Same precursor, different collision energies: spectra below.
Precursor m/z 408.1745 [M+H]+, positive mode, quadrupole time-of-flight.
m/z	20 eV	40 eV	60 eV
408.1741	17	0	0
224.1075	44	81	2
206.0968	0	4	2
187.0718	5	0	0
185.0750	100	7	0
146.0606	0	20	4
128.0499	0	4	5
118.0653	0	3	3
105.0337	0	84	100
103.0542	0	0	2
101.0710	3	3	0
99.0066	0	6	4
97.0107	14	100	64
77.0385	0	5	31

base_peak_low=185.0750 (C8H13N2OS+); base_peak_high=105.0337 (C7H5O+)
{"fragments": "224.1075 C15H14NO+; 185.0750 C8H13N2OS+; 146.0606 C9H8NO+; 105.0337 C7H5O+; 97.0107 C5H5S+; 77.0385 C6H5+", "formula": "C23H25N3O2S", "smiles": "CC(c1cccc(NC(=O)c2ccccc2)c1)N(C)CC(=O)NCc1cccs1"}
